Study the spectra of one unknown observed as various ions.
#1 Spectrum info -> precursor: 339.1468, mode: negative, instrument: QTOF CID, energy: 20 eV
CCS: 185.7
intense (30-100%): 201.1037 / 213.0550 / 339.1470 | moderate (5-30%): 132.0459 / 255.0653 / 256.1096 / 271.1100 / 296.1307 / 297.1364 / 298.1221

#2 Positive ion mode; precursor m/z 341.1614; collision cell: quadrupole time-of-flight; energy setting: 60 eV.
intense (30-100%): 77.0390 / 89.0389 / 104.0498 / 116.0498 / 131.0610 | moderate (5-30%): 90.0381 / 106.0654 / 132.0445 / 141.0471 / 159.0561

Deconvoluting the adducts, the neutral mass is 340.1541 from 339.1468 as [M-H]-, 340.1541 from 341.1614 as [M+H]+.
Q: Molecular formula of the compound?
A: C18H20N4O3
Q: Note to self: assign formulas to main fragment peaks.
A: from the [M+H]+ precursor, 159.0561 C9H7N2O+; 141.0471 C9H5N2+; 131.0610 C8H7N2+
Q: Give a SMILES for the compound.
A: Cc1noc(C)c1NC(=O)c1cc(C2CC2)nc2onc(C(C)C)c12
